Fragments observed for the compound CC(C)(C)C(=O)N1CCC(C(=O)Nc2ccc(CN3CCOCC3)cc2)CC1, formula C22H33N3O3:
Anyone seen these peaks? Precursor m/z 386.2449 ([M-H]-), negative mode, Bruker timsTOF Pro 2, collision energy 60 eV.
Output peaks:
mz, INTENSITY, annotation
86.061, 5, C4H8NO-
93.036, 25, C6H5O-
100.077, 100, C5H10NO-
104.051, 81, C7H6N-
106.067, 8, C7H8N-
132.046, 28, C8H6NO-
139.114, 6, C9H15O-
150.128, 3, C10H16N-
166.124, 32, C10H16NO-
191.119, 3, C11H15N2O-
191.125, 4, 
300.183, 15, C18H24N2O2-
Collision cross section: 214.4
